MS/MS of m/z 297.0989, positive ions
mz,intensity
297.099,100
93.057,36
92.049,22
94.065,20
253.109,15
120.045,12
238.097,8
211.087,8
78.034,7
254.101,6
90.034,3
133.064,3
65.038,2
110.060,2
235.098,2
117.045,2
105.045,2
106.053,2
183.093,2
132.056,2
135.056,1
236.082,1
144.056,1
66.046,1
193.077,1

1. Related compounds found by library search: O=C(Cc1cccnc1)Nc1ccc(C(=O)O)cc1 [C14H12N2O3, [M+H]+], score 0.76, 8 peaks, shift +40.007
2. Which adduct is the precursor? [M+H]+
3. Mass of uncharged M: 296.0909
4. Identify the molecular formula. C15H12N4O3
5. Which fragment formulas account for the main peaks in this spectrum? 253.109 C14H13N4O+, 120.045 C7H6NO+, 94.065 C6H8N+, 93.057 C6H7N+, 92.049 C6H6N+
6. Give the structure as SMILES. Cc1ccc(C(=O)Nc2ccc(-c3noc(=O)[nH]3)cc2)cn1
7. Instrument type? Bruker timsTOF Pro 2
8. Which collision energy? 20/40/60 eV combined
9. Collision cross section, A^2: 181.7
